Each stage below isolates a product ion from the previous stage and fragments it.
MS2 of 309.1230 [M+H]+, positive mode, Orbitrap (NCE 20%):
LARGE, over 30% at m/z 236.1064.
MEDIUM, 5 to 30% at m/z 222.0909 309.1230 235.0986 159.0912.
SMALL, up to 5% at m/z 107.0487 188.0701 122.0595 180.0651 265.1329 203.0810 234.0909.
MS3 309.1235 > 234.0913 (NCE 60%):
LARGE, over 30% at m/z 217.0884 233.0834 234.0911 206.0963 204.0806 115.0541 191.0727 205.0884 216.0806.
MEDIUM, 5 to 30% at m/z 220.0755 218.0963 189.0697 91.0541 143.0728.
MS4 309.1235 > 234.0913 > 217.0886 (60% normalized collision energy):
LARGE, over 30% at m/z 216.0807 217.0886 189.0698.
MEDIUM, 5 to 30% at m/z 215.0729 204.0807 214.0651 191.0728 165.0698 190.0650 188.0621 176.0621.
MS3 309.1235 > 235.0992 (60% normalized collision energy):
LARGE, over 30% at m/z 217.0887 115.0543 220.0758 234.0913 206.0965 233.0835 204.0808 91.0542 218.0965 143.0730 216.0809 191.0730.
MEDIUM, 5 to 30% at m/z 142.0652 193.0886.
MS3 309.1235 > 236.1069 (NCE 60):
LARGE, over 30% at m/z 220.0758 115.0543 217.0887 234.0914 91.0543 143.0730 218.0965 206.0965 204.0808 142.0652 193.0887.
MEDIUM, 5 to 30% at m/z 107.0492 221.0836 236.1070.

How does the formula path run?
C18H17N2O3+ -(C2H5NO2)-> C16H12NO+ -(HO)-> C16H11N+
C18H17N2O3+ -(C2H4NO2)-> C16H13NO+
C18H17N2O3+ -(C2H3NO2)-> C16H14NO+
Formula	C18H16N2O3
Smiles	O=C(O)C1Cc2c([nH]c3ccccc23)C(c2ccc(O)cc2)N1
Name	1-(4-hydroxyphenyl)-2,3,4,9-tetrahydro-1H-beta-carboline-3-carboxylic acid
